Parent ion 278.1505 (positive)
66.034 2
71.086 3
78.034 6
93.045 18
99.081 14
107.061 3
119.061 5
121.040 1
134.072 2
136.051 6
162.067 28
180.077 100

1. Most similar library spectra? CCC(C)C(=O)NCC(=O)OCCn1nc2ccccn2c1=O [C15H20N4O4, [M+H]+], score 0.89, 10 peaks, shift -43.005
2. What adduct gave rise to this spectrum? [M+H]+
3. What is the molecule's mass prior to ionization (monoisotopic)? 277.1426
4. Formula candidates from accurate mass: C14H19N3O3 (+2.1 ppm), C12H21F2N3S (+2.9 ppm), C12H24NO4P (-3.9 ppm), C8H20N7O2P (+5.8 ppm), C12H16FN7 (-6.8 ppm); 11 CHNOPSFCl formulas within 10 ppm
5. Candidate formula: C14H19N3O3
6. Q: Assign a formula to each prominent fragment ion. 180.077 C8H10N3O2+; 162.067 C8H8N3O+; 136.051 C6H6N3O+; 99.081 C6H11O+; 71.086 C5H11+
7. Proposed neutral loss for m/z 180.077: C6H10O
8. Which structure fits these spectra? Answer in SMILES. CC(C)(C)CC(=O)OCCn1nc2ccccn2c1=O
9. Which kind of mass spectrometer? Bruker timsTOF Pro 2
10. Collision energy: stepped 20/40/60 eV
11. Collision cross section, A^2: 163.2
